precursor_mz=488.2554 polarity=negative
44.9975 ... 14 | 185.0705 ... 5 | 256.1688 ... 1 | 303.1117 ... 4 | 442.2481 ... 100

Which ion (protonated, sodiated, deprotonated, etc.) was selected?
[M+HCOO]-
Neutral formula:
C28H33N3O2
Major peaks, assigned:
442.2481 C28H32N3O2-
Functional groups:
amide; lactam; benzene ring; indole
Resolved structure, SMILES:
CCCCN1C(=O)c2ccccc2C(C(=O)NCCc2c[nH]c3ccccc23)C12CCCC2
Assigned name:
EiM08-30567
Which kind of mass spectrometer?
Orbitrap ID-X
Which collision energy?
15% (normalized)
